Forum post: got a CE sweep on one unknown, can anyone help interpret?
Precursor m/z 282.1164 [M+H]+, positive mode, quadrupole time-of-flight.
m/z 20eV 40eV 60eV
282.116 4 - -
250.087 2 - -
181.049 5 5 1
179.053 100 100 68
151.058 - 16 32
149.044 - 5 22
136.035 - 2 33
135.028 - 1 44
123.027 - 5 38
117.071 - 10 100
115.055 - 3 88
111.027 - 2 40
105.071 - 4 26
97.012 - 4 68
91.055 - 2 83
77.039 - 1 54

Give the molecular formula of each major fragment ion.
179.053 C10H11OS+, 151.058 C9H11S+, 149.044 C9H9S+, 136.035 C8H8S+, 135.028 C8H7S+, 123.027 C7H7S+, 111.027 C6H7S+, 97.012 C5H5S+
Empirical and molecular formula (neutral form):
C14H19NO3S
Enter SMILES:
COC(=O)CCNC(=O)c1csc2c1CCC(C)C2
